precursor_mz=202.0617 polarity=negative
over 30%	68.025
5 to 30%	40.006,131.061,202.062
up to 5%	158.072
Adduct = [M-H]-
Formula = C10H9N3O2
Smiles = O=C(O)c1ccccc1Cn1cncn1
Instrument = Orbitrap ID-X
Collision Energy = stepped or merged NCE 15/20/60
